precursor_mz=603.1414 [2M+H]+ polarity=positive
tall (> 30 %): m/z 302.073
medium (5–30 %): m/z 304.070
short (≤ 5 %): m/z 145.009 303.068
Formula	C10H15N5O2S2
Name	N-(5-tert-butyl-1,3,4-thiadiazol-2-yl)-1-methyl-1H-pyrazole-4-sulfonamide
Smiles	Cn1cc(S(=O)(=O)Nc2nnc(C(C)(C)C)s2)cn1
Instrument	Bruker timsTOF Pro 2
Collision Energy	40 eV
Ccs	241.4
